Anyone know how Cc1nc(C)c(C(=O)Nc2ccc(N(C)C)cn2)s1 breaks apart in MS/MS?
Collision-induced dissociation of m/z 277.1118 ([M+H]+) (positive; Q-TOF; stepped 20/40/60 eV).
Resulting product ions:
70.9961 (17), 112.0221 (39, C5H6NS+), 114.0379 (16, C5H8NS+), 121.0766 (33, C7H9N2+), 140.0170 (47, C6H6NOS+), 164.0826 (16, C8H10N3O+), 259.1019 (100, C13H15N4S+), 277.1125 (90, C13H17N4OS+)
